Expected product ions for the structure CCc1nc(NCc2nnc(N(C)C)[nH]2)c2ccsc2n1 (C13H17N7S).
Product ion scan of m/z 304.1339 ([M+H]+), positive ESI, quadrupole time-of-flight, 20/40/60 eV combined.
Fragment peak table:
m/z:304.1339 I:100,
m/z:180.0593 I:59,
m/z:163.0331 I:16,
m/z:135.0020 I:6,
m/z:125.0827 I:43,
m/z:125.0171 I:3,
m/z:71.0605 I:29,
m/z:70.0651 I:3
